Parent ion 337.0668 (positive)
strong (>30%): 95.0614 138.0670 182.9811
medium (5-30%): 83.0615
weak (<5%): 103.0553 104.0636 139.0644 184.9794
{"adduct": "[M+H]+", "formula": "C14H17BrN4O", "name": "1-[(2-bromo-3-methylphenyl)methyl]-3-[(1-methyl-1H-pyrazol-5-yl)methyl]urea", "smiles": "n1ccc(CNC(=O)NCc2cccc(C)c2Br)n1C", "instrument": "Bruker timsTOF Pro 2", "collision_energy": "40 eV", "ccs": "172.6"}
